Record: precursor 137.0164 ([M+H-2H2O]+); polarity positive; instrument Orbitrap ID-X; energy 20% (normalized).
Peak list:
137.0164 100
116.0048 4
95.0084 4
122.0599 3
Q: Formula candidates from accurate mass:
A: C5H10ClFO3 (0.0 ppm), C4H10FO4P (+1.0 ppm), C6H8N2O2S (-2.3 ppm), C4H2F2N6 (-3.8 ppm)
Q: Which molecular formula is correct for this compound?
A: C6H8N2O2S
Q: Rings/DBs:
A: 4
